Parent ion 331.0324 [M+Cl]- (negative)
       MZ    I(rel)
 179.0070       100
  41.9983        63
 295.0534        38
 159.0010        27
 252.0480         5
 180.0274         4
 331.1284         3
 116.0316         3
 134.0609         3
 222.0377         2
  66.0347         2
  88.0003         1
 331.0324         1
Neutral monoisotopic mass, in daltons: 296.0620. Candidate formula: C10H11F3N2O5. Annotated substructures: alcohol, pyrimidine, trifluoromethyl. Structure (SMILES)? O=c1[nH]c(=O)n(C2CC(O)C(CO)O2)cc1C(F)(F)F. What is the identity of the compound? Trifluridine. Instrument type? Orbitrap ID-X, MSn scans merged into one pseudo-MS2. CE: stepped or merged NCE 15/20/40/60.
